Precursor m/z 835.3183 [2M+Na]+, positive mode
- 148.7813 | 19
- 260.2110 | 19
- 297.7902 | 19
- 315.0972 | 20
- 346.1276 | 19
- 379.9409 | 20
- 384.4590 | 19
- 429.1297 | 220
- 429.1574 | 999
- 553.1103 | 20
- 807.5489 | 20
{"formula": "C22H22N4O4", "instrument": "Bruker timsTOF Pro 2", "collision_energy": "20/40/60 eV combined", "ccs": "282.2"}
